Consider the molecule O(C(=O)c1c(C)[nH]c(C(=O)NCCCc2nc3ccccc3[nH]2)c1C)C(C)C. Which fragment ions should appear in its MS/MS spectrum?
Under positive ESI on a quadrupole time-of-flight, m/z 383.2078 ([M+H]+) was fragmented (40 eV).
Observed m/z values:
ABUNDANT (over 30%): [159.092 [C10H11N2+], 166.050 [C8H8NO3+], 176.119 [C10H14N3+]]
LESS ABUNDANT (5 to 30%): [202.098 [C11H12N3O+], 208.098 [C11H14NO3+]]
